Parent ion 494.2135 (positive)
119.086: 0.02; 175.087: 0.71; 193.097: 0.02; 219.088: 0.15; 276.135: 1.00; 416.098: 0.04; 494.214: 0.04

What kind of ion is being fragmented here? [M+H]+
Neutral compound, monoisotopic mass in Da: 493.2074
Predicted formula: C24H27N7O5
Which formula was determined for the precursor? C24H28N7O5+
Putative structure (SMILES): COCCNc1cc(NC(=O)N2CCCc3cc(CN4CCOCC4=O)c(C=O)nc32)ncc1C#N
State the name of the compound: FGFR4-IN-1
Which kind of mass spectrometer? Orbitrap ID-X
Collision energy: 20% (normalized)
